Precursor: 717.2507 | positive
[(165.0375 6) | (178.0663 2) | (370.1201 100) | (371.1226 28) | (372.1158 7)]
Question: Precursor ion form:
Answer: [2M+Na]+
Question: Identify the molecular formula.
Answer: C17H21N3O3S
Question: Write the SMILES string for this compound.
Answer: COC1CC(c2nc(C)no2)N(C(=O)c2csc3c2CCCC3)C1
Question: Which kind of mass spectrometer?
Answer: Bruker timsTOF Pro 2
Question: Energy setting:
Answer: 60 eV
Question: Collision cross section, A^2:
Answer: 258.8
